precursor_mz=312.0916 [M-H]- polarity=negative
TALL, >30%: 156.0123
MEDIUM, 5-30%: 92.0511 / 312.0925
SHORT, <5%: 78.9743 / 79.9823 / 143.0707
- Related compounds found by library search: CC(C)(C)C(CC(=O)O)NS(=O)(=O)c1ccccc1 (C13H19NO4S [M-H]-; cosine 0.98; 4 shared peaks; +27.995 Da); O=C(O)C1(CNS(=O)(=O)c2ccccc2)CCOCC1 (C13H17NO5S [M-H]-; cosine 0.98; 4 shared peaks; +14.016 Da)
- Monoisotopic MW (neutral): 313.0984
- Formula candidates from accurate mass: C14H19NO5S (+1.5 ppm), C15H21ClNO2P (-3.1 ppm), C15H12FN5O2 (+4.4 ppm), C8H20N5O4PS (+4.8 ppm); 45 CHNOPSFCl formulas within 10 ppm
- Which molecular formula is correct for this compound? C14H19NO5S
- Compound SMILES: S(=O)(=O)(NCC(C(=O)O)C1CCOCC1)c1ccccc1
- Which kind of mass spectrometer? Bruker timsTOF Pro 2
- Energy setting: stepped 20/40/60 eV
- CCS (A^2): 171.2
